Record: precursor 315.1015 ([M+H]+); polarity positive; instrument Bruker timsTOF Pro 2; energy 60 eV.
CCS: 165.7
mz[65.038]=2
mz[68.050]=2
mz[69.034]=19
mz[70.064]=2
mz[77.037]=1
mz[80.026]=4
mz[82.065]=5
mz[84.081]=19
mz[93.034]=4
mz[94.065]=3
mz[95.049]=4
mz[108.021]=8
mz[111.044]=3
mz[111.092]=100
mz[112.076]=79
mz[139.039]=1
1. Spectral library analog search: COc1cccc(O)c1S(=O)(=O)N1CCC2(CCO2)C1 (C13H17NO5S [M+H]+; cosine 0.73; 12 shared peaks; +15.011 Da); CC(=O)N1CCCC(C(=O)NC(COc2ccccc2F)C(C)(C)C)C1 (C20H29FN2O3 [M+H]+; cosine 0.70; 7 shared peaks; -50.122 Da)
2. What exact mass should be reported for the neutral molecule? 314.0936
3. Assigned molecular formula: C13H18N2O5S
4. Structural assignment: COc1cccc(O)c1S(=O)(=O)NCCN1CCCC1=O
